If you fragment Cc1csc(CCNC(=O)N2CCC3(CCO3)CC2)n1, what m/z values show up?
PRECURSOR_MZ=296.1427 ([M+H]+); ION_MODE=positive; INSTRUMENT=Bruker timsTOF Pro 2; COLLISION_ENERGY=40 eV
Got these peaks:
Dominant:
126.0377 [C6H8NS+]; 169.0436 [C7H9N2OS+]
Intermediate:
113.0300 [C5H7NS+]; 73.0114; 110.0972 [C7H12N+]
Minor:
128.1075 [C7H14NO+]; 81.0709 [C6H9+]
